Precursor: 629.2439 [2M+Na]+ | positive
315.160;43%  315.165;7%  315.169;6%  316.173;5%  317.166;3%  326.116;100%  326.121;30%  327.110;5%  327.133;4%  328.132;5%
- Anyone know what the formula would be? C17H18FNO3
- Which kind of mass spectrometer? Bruker timsTOF Pro 2
- Which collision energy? 20 eV
- Collision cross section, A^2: 235.6
